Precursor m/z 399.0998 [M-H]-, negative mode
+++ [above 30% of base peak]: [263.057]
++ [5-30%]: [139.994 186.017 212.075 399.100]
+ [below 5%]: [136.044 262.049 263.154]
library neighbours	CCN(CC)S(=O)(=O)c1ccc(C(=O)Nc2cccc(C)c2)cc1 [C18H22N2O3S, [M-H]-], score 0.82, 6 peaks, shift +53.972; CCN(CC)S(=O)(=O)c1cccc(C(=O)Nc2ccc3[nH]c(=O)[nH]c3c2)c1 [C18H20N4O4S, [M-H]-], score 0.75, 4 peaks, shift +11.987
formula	C18H19F3N2O3S
groups	amide; sulfonamide; benzene ring; trifluoromethyl
smiles	CCN(CC)S(=O)(=O)c1ccc(C(=O)Nc2cccc(C(F)(F)F)c2)cc1
instrument	Bruker timsTOF Pro 2
collision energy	40 eV
ccs	194.8
